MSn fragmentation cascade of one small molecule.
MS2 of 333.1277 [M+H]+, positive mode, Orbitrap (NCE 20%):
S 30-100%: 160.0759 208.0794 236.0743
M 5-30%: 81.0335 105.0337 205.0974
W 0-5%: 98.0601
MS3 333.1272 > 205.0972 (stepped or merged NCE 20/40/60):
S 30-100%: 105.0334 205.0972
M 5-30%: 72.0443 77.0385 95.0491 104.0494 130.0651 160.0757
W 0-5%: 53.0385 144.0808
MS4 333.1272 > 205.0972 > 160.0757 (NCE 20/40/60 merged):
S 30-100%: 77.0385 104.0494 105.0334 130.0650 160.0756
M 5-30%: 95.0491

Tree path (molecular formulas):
C17H21N2O3S+ -(C6H8OS)-> C11H13N2O2+ -(CH3NO)-> C10H10NO+
{"formula": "C17H20N2O3S", "smiles": "CSCCC(NC(=O)c1ccccc1)C(=O)NCc1ccco1"}
